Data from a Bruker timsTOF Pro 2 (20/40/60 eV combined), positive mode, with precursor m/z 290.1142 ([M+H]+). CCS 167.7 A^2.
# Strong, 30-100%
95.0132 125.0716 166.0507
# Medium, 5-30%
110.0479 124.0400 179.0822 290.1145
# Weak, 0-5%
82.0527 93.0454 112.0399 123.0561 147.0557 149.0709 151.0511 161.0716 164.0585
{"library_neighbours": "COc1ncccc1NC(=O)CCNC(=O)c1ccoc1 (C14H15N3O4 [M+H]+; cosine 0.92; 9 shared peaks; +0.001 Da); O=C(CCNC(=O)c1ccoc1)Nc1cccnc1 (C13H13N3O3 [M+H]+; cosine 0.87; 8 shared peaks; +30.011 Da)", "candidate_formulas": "C14H15N3O4 (+2.3 ppm), C8H17F2N3O6 (-5.6 ppm), C14H16ClN5 (-8.6 ppm); 33 CHNOPSFCl formulas within 10 ppm", "formula": "C14H15N3O4", "fragments": "166.0507 C8H8NO3+, 125.0716 C6H9N2O+, 124.0400 C6H6NO2+, 110.0479 C5H6N2O+, 95.0132 C5H3O2+", "groups": "amide, methoxy, pyridine, furan", "smiles": "COc1ccc(NC(=O)CCNC(=O)c2ccoc2)cn1"}
